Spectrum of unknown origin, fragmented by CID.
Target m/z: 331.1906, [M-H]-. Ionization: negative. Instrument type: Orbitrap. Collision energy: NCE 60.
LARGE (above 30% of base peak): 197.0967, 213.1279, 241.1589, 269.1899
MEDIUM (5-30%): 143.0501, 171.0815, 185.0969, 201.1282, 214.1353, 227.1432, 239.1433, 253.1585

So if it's [M-H]-, the molecule itself is 331.1906 + 1.0073 = 332.1979 Da.
5 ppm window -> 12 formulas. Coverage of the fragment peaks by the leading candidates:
C10H26F2N6O4 -1.5 ppm, 91%
C13H25FN6O3 +2.0 ppm, 84%
C20H28O4 -2.7 ppm, 100%
The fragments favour C20H28O4 (-2.7 ppm; RDBE 7).
Interpretation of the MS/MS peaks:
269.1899 C19H25O-, loss of CH2O3
253.1585 C18H21O-, loss of C2H6O3
241.1589 C17H21O-, loss of C3H6O3
227.1432 C16H19O-, loss of C4H8O3
213.1279 C15H17O-, loss of C5H10O3
197.0967 C14H13O-, loss of C6H14O3
143.0501 C10H7O-, loss of C10H20O3
Bond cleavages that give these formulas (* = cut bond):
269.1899 *C12CCC(C)(C=C)C=C1C(=O)CC1C(C)(C)CCCC12*
NP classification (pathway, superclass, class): Terpenoids; Diterpenoids
Result: sphaeropsidin C | C20H28O4 | C=CC1(C)C=C2C(=O)CC3C(C)(C)CCCC3(C(=O)O)C2(O)CC1
